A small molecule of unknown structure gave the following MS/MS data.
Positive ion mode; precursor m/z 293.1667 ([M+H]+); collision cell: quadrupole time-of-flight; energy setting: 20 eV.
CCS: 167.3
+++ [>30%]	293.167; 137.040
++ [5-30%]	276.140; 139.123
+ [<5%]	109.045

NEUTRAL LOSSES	H3N (ammonia) to 276.140
FORMULA	C16H21FN2O2
SMILES	Cc1ccc(C(=O)N2CCCC(CC(N)=O)CC2)cc1F
NAME	2-[1-(3-fluoro-4-methylbenzoyl)azepan-4-yl]acetamide
